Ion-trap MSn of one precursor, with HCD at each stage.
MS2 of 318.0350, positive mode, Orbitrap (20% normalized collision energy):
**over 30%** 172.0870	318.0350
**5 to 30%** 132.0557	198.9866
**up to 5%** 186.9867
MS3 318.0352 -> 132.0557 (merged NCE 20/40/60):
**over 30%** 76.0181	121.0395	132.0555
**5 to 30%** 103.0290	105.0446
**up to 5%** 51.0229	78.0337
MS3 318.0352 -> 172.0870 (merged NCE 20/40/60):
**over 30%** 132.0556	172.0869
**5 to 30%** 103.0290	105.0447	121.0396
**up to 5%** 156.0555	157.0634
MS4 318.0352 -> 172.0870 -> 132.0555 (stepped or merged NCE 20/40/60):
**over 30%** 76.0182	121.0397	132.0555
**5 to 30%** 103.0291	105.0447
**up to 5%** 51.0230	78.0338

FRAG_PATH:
C13H13BrN5+ -(C6H7BrN2)-> C7H6N3+
C13H13BrN5+ -(C3H3BrN2)-> C10H10N3+ -(C3H4)-> C7H6N3+
Question: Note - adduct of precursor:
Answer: [M+H]+
Question: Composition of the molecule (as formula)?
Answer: C13H12BrN5
Question: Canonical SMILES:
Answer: N#Cc1ccc(N2CC(Cn3cc(Br)cn3)C2)nc1
